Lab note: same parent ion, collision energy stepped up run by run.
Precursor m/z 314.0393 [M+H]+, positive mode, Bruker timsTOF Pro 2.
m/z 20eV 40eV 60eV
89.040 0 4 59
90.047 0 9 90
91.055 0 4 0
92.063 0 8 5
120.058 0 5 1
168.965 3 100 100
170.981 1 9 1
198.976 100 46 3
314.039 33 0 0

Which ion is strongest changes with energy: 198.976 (C8H8BrO+) at the low end, 168.965 (C7H6Br+) at the high end.
Which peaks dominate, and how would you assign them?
198.976 C8H8BrO+; 168.965 C7H6Br+; 90.047 C7H6+; 89.040 C7H5+
Assigned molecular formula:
C13H16BrNO3
SMILES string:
COc1ccc(Br)cc1CN1CCCC1C(=O)O
